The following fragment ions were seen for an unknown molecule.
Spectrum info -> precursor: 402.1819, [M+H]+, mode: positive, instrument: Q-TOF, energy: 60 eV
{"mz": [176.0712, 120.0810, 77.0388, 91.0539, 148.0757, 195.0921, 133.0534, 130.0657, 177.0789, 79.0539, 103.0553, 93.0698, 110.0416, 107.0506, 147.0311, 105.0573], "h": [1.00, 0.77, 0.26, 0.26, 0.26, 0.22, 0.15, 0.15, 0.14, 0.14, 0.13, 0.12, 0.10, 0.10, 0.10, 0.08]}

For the [M+H]+ case the neutral comes to 402.1819 - 1.0073 = 401.1746 Da.
101 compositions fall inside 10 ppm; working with C21H24FN3O4 (-1.1 ppm; RDBE 11).
Peak-by-peak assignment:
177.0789 C10H11NO2+, loss of C11H14FN2O2
148.0757 C9H10NO+, loss of C12H15FN2O3
147.0311 C8H5NO2+, loss of C13H20FN2O2
130.0657 C9H8N+, loss of C12H17FN2O4
120.0810 C8H10N+, loss of C13H15FN2O4
110.0416 C6H5FN+, loss of C15H20N2O4
77.0388 C6H5+, loss of C15H20FN3O4; phenyl
Solution: methyl 5-{[4-fluoro-3-(2-oxopyrrolidin-1-yl)phenyl]carbamoyl}-2-methyl-4-propyl-1H-pyrrole-3-carboxylate (C21H24FN3O4), SMILES CCCc1c(C(=O)Nc2ccc(F)c(N3CCCC3=O)c2)[nH]c(C)c1C(=O)OC.
